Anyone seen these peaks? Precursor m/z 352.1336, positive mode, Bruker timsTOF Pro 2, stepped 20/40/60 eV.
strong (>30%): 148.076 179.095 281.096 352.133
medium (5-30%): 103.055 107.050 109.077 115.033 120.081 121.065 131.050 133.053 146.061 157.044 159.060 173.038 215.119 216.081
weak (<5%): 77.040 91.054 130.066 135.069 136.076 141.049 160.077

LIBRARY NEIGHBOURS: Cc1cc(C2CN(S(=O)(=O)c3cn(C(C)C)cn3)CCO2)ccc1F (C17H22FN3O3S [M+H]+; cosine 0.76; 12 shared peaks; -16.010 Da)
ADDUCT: [M+H]+
FORMULA: C16H21N3O4S
FRAGMENTS: 179.095 C10H13NO2+; 157.044 C6H9N2OS+; 148.076 C9H10NO+
NAME: 3-{4-[(1-ethyl-2-methyl-1H-imidazol-4-yl)sulfonyl]morpholin-2-yl}phenol
SMILES: CCn1cc(S(=O)(=O)N2CCOC(c3cccc(O)c3)C2)nc1C
